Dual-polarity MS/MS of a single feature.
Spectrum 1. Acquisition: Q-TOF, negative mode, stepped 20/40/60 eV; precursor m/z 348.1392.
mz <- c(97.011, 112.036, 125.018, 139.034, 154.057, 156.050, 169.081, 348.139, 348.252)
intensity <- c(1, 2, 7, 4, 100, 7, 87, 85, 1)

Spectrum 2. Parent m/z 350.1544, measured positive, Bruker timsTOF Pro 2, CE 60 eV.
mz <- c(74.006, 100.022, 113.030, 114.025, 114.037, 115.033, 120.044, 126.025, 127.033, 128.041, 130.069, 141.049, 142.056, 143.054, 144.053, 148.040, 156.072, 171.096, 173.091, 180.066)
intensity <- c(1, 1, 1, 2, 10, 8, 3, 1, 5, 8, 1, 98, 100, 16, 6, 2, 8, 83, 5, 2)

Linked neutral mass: 349.1465 from 348.1392 as [M-H]-; 349.1471 from 350.1544 as [M+H]+
1. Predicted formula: C17H23N3O3S
2. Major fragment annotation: from the [M-H]- precursor, 169.081 C8H13N2S-, 154.057 C7H10N2S-, 139.034 C6H7N2S-, 125.018 C5H5N2S-
3. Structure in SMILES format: COC(=O)c1c(C)[nH]c(C(=O)N(C)c2nc(C(C)CC)cs2)c1C
